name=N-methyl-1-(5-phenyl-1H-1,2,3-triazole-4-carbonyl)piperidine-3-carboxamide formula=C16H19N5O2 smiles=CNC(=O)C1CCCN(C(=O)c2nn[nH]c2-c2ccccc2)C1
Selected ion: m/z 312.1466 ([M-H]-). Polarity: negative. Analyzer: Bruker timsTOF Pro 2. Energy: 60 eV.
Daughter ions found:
major (> 30 %) at m/z 115.043, 116.051.
moderate (5–30 %) at m/z 110.061 [C6H8NO-], 117.048, 144.056 [C8H6N3-].
minor (≤ 5 %) at m/z 89.040.
CCS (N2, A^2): 176.6
